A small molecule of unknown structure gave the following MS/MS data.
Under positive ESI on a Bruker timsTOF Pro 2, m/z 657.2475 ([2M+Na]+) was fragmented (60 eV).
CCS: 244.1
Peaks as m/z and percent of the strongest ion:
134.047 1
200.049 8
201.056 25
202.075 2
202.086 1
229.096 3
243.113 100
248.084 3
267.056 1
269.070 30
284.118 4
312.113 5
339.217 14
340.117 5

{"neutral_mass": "317.1288", "precursor_ion": "C30H32F2N10NaO4+", "fragments": "200.049 C10H8FNNaO+", "formula": "C15H16FN5O2", "rdbe": "10", "groups": "amide, lactam, benzene ring, aryl fluoride", "name": "1-[1-(2-fluorophenyl)-2-oxopyrrolidin-3-yl]-N,N-dimethyl-1H-1,2,3-triazole-4-carboxamide", "smiles": "CN(C)C(=O)c1cn(C2CCN(c3ccccc3F)C2=O)nn1"}
